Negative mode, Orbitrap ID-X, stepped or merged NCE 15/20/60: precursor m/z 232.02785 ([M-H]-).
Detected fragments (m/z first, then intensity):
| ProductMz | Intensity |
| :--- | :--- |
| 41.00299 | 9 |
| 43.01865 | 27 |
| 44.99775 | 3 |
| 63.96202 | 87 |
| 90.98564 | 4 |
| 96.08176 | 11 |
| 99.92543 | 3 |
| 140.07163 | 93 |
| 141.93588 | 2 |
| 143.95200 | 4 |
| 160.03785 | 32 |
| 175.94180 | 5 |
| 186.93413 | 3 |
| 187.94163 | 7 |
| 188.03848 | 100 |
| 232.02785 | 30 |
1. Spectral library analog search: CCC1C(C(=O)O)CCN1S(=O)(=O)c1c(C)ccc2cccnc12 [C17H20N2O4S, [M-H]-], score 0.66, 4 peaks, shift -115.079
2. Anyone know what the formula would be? C8H11NO5S
3. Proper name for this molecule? Sulbactam
4. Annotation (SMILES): CC1(C)C(C(=O)O)N2C(=O)CC2S1(=O)=O
